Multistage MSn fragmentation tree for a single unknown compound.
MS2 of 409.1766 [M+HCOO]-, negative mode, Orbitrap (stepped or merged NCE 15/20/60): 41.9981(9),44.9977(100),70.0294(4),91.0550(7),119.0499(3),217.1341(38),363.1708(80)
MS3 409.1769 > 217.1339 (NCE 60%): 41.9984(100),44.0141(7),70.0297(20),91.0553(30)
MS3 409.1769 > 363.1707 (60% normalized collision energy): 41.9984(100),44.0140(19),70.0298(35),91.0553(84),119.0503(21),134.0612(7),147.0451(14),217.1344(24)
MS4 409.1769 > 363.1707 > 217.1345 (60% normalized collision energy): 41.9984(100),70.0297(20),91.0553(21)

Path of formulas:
C23H25N2O5- -(C10H8O4)-> C13H17N2O-
C23H25N2O5- -(CH2O2)-> C22H23N2O3- -(C9H6O2)-> C13H17N2O-
Formula	C22H24N2O3
Smiles	Cc1ccccc1C(=O)NC1CCN(C(=O)C2COc3ccccc32)CC1
